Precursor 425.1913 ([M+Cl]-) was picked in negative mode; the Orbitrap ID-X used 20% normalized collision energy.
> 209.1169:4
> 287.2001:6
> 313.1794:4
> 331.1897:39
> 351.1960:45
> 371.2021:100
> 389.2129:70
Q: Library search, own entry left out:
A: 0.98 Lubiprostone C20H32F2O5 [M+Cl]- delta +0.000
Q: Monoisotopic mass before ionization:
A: 390.2218
Q: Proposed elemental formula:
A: C20H32F2O5
Q: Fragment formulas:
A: 389.2129 C20H31F2O5-; 371.2021 C20H29F2O4-
Q: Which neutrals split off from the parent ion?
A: ClH (hydrogen chloride) to 389.2129
Q: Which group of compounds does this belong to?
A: Eicosanoids
Q: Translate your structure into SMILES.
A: C(CC)CC(F)(F)C(=O)CCC1C(O)CC(=O)C1CCCCCCC(=O)O
Q: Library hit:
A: Prostan-1-oic acid, 16,16-difluoro-11-hydroxy-9,15-dioxo-, (11alpha)-
